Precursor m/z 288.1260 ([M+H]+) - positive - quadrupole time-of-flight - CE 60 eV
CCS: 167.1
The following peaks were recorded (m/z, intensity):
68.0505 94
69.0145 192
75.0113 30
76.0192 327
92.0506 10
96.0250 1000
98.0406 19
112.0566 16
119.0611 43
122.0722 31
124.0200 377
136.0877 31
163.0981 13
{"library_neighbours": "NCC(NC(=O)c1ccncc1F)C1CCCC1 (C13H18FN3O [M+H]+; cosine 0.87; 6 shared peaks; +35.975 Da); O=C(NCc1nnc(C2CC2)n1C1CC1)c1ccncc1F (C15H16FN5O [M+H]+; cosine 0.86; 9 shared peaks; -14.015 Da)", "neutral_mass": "287.1182", "formula": "C14H14FN5O", "precursor_ion": "C14H15FN5O+", "fragments": "124.0200 C6H3FNO+, 96.0250 C5H3FN+, 68.0505 C4H6N+", "rdbe": "10", "smiles": "O=C(c1ccncc1F)N1CCn2c(nnc2C2CC2)C1"}
